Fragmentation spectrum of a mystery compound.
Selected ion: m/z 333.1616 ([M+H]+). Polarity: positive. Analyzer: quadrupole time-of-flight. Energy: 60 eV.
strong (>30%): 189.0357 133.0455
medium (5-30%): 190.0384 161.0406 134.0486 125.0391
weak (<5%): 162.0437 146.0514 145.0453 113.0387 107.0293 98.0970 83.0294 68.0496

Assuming [M+H]+, subtracting the adduct gives 333.1616 - 1.0073 = 332.1543 Da for the neutral.
10 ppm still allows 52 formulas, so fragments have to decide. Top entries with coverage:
C11H21FN8OS +0.1 ppm, 86%
C9H23F2N6O3P +1.8 ppm, 93%
C18H21FN2O3 +2.1 ppm, 100%
C10H20N8O5 -4.0 ppm, 87%
C18H21FN2O3 was retained as the molecular formula: +2.1 ppm, RDBE 9, best fragment agreement.
Explaining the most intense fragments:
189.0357 C11H6FO2+, loss of C7H16N2O
161.0406 C10H6FO+, loss of C8H16N2O2
133.0455 C9H6F+, loss of C9H16N2O3
125.0391 C10H5+, loss of C8H17FN2O3
98.0970 C6H12N+, loss of C12H10FNO3
The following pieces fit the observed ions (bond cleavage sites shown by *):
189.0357 *C(=O)c1occc1-c1ccc(F)cc1
161.0406 *c1occc1-c1ccc(F)cc1
Answer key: 3-[(dimethylamino)methyl]-1-[3-(4-fluorophenyl)furan-2-carbonyl]pyrrolidin-3-ol (C18H21FN2O3); SMILES CN(C)CC1(O)CCN(C(=O)c2occc2-c2ccc(F)cc2)C1
